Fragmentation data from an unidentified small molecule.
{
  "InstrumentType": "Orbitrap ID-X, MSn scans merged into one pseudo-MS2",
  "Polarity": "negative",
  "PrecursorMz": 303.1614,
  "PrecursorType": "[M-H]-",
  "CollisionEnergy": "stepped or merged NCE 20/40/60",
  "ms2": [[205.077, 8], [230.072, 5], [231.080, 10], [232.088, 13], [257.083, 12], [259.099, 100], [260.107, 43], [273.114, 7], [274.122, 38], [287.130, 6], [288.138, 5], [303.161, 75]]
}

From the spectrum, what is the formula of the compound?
C19H20N4
Structure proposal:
CCCc1nc2c(C)cc(-c3nc4ccccc4n3C)cc2[nH]1
